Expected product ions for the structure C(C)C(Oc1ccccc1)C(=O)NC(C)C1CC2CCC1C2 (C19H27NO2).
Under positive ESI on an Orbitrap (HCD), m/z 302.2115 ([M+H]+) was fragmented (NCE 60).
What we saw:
67.0539 33 C5H7+
79.0539 10 C6H7+
81.0696 100 C6H9+
95.0489 9 C6H7O+
107.0488 40 C7H7O+
123.1166 6 C9H15+
135.0802 36 C9H11O+
